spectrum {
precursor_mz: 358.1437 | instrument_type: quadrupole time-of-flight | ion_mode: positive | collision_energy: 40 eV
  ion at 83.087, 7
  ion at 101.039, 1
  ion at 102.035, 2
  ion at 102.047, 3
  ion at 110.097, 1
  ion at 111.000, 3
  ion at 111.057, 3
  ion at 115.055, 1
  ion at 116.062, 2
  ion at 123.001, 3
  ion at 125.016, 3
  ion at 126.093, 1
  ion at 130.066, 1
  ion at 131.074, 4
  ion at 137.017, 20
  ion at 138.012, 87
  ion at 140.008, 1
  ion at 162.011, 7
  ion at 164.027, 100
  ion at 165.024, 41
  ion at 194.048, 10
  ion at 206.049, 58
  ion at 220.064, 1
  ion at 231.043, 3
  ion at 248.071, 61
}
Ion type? [M+H]+. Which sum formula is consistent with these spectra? C18H20ClN5O. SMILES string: c1(-c2nnn(Cc3noc(C4CCCCC4)n3)c2C)ccc(Cl)cc1.
